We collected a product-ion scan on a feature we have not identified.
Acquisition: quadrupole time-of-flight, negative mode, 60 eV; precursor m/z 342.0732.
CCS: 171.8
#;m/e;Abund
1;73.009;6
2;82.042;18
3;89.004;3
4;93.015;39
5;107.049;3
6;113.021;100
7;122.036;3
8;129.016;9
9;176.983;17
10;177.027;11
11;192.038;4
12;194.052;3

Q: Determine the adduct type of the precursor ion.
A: [M-H]-
Q: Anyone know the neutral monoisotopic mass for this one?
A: 343.0802
Q: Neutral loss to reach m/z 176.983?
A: C8H11N3O
Q: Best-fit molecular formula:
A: C14H15F2N3O3S
Q: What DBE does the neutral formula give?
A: 8
Q: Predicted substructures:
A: aniline nitrogen; sulfonamide; benzene ring; pyrazole; aryl fluoride
Q: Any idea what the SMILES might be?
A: O=S(=O)(Nc1ccnn1C1CCCOC1)c1cc(F)cc(F)c1
